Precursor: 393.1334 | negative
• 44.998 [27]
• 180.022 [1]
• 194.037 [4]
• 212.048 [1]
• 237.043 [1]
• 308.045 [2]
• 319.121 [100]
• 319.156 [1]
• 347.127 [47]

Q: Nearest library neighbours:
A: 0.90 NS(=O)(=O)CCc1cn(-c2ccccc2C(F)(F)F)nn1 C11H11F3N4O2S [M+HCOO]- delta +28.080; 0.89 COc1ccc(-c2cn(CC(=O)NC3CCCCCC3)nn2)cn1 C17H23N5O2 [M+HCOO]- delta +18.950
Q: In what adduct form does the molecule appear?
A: [M+HCOO]-
Q: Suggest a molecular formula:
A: C17H21ClN4O2
Q: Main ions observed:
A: 347.127 C17H20ClN4O2-
Q: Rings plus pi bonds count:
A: 9
Q: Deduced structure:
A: n1nn(CC(=O)NC2CCCCC2)cc1-c1ccc(Cl)c(OC)c1
Q: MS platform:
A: Orbitrap ID-X
Q: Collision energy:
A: NCE 20
